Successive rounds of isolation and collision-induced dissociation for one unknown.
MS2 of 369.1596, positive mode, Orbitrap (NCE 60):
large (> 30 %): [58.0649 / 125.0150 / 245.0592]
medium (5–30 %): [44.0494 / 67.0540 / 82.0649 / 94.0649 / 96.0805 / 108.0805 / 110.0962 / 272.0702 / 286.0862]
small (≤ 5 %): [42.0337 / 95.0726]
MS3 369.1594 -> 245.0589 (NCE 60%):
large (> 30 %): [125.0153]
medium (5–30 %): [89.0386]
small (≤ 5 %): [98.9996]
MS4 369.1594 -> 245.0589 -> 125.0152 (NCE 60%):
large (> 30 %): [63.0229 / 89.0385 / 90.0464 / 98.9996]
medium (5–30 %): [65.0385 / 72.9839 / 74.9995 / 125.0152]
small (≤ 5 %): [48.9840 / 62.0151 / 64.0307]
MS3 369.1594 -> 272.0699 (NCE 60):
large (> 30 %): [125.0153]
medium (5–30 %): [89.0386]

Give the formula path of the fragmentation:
C19H22ClN6+ -(C7H12N2)-> C12H10ClN4+ -(C5H4N4)-> C7H6Cl+
C19H22ClN6+ -(C6H11N)-> C13H11ClN5+
- Anyone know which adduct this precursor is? [M+H]+
- Formula: C19H21ClN6
- Putative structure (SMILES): CN1CC2CN(c3ncnc4c3cnn4Cc3cccc(Cl)c3)CC2C1
